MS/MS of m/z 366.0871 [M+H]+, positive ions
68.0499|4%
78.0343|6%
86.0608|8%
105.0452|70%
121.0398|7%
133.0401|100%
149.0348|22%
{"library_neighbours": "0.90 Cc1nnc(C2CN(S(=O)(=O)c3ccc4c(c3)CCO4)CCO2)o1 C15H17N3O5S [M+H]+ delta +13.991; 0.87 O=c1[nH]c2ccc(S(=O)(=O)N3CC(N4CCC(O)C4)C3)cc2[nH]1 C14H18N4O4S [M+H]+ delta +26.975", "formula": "C14H15N5O5S", "precursor_ion": "C14H16N5O5S+", "fragments": "149.0348 C7H5N2O2+, 133.0401 C7H5N2O+, 105.0452 C6H5N2+", "rdbe": "10", "groups": "alcohol, sulfonamide, benzene ring, pyrrolidine, imidazole", "smiles": "Cc1noc(C2CC(O)CN2S(=O)(=O)c2ccc3[nH]c(=O)[nH]c3c2)n1", "instrument": "Bruker timsTOF Pro 2", "collision_energy": "60 eV", "ccs": "183.5"}
